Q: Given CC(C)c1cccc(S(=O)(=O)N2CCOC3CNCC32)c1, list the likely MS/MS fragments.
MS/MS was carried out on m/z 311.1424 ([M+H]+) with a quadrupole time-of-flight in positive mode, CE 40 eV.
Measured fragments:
ProductMz INTENSITY
98.060 999
119.086 867
86.060 672
68.049 644
91.054 499
127.087 366
100.076 305
97.076 235
113.071 182
83.060 135
226.090 126
311.143 118
167.052 96
183.047 95
69.044 88
80.050 83
82.065 76
117.070 76
147.092 62
85.052 57
Collision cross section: 178.4
